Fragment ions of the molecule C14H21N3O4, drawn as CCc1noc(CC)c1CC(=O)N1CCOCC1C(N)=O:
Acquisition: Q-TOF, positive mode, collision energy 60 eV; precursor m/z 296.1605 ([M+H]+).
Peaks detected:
abundant [30-100%] | 86.060 [C4H8NO+]
less abundant [5-30%] | 82.065 [C5H8N+]	110.060 [C6H8NO+]
low abundance [0-5%] | 67.042 [C4H5N+]	77.038	80.050 [C5H6N+]	81.057 [C5H7N+]	83.049 [C5H7O+]	94.065 [C6H8N+]	110.095 [C7H12N+]	138.094
CCS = 167.7
